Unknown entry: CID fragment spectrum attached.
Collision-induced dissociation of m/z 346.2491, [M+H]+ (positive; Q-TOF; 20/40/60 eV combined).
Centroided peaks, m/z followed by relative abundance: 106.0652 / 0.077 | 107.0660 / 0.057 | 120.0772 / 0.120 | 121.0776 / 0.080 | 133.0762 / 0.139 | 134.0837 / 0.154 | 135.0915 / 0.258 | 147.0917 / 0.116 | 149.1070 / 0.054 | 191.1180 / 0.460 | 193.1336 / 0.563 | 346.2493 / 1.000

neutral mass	345.2416
precursor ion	C20H32N3O2+
fragments	193.1336 C11H17N2O+; 191.1180 C11H15N2O+; 135.0915 C8H11N2+; 134.0837 C8H10N2+; 133.0762 C8H9N2+
formula	C20H31N3O2
rdbe	7
groups	secondary amine, aniline nitrogen, pyridine, morpholine
smiles	CCOC1CC(NCc2ccc(N3CCOC(C)C3)nc2)C12CCC2
name	3-ethoxy-N-{[6-(2-methylmorpholin-4-yl)pyridin-3-yl]methyl}spiro[3.3]heptan-1-amine
